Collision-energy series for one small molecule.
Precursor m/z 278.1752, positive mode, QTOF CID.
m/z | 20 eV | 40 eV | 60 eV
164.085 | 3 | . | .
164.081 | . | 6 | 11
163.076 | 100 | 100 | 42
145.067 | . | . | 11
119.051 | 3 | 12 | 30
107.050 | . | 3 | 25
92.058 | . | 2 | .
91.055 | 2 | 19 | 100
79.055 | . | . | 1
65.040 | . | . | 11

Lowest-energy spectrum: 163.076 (C10H11O2+) on top. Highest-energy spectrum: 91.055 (C7H7+) on top.
How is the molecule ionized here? [M+H]+. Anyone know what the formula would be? C16H23NO3. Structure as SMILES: CC(NC1CCC(O)CC1)c1ccc2c(c1)OCCO2. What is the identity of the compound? (1s,4s)-4-{[1-(2,3-dihydro-1,4-benzodioxin-6-yl)ethyl]amino}cyclohexan-1-ol.
